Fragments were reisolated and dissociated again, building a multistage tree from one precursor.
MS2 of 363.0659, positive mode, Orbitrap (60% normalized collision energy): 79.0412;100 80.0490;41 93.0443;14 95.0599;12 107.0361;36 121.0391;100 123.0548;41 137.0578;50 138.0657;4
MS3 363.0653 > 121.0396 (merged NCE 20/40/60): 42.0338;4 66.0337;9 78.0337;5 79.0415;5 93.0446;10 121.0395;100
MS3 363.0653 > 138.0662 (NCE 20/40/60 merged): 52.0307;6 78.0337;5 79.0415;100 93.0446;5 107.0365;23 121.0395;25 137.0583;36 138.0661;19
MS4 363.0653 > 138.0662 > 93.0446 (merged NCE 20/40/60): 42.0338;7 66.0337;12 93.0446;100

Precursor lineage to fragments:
C16H13ClFN4O3+ -(C10H8ClFN2O2)-> C6H5N2O+
C16H13ClFN4O3+ -(C10H5ClFNO2)-> C6H8N3O+ -(CH3NO)-> C5H5N2+
adduct	[M+H]+
formula	C16H12ClFN4O3
smiles	O=C(NNC1CC(=O)N(c2ccc(F)c(Cl)c2)C1=O)c1ccncc1
